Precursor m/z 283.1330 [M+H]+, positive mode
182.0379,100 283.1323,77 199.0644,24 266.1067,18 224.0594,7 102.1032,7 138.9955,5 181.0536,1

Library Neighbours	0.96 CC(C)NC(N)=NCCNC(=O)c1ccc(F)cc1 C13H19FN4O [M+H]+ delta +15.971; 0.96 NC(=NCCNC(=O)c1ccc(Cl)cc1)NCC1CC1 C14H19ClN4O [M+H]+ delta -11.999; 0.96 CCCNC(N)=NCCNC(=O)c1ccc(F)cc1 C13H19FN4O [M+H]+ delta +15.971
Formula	C13H19ClN4O
Fragments	266.1067 C13H17ClN3O+, 224.0594 C10H11ClN3O+, 182.0379 C9H9ClNO+, 138.9955 C7H4ClO+, 102.1032 C4H12N3+
Smiles	CC(C)NC(N)=NCCNC(=O)c1ccc(Cl)cc1
Instrument	Bruker timsTOF Pro 2
Collision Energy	20 eV
Ccs	171.4
